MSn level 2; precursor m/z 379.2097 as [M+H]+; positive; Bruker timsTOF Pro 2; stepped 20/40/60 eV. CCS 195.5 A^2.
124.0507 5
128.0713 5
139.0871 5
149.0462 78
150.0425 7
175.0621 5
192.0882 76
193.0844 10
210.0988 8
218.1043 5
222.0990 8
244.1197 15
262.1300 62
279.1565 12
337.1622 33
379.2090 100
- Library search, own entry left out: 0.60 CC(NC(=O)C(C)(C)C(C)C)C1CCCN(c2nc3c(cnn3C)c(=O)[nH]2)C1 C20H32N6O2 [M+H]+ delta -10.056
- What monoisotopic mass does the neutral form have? 378.2016
- Formula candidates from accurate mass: C12H29F3N6O2S (-0.1 ppm), C17H26N6O4 (+2.3 ppm), C16H31ClN4O4 (-2.5 ppm), C15H28F2N6OS (+2.9 ppm); 53 CHNOPSFCl formulas within 10 ppm
- Best-fit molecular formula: C17H26N6O4
- Can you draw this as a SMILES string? C(C)(C)OCC(=O)NCC1(C)CN(c2nc3c(cnn3C)c(=O)[nH]2)CCO1
